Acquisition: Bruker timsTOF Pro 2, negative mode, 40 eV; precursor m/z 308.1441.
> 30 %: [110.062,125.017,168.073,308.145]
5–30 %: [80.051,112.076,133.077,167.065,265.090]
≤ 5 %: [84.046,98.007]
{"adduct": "[M-H]-", "neutral_mass": "309.1511", "precursor_ion": "C15H22N3O2S-", "fragments": "168.073 C8H12N2S-; 125.017 C5H5N2S-; 110.062 C6H8NO-", "formula": "C15H23N3O2S", "rdbe": "6", "groups": "urea; morpholine; pyrrolidine; thiazole", "smiles": "Cc1nc(CC(C)C)c(NC(=O)N2C3CCC2COC3)s1"}
